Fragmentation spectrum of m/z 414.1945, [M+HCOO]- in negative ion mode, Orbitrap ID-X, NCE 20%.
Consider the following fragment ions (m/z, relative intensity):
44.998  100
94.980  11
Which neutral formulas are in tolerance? C20H24FN5O (-0.5 ppm), C20H32FNS2 (+0.8 ppm), C12H28FN7O3S (+1.2 ppm), C18H29FN3O2P (-5.0 ppm); 22 CHNOPSFCl formulas within 5 ppm. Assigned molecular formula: C20H24FN5O. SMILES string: O=C(CN1CCN(c2ccc(C3CC3)nn2)CC1)NCc1ccc(F)cc1.
